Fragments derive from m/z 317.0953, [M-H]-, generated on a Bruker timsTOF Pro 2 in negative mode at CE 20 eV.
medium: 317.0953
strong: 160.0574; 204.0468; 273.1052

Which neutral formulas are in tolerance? C9H21ClFN4O3P (+0.6 ppm), C16H15FN2O4 (+3.1 ppm), C12H14N8OS (+4.6 ppm); 69 CHNOPSFCl formulas within 10 ppm. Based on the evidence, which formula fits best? C16H15FN2O4. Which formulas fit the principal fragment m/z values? 273.1052 C15H14FN2O2-, 160.0574 C10H7FN-. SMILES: Cc1nc2cc(F)ccc2cc1C(=O)N1CCOCC1C(=O)O. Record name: 4-(7-fluoro-2-methylquinoline-3-carbonyl)morpholine-3-carboxylic acid.
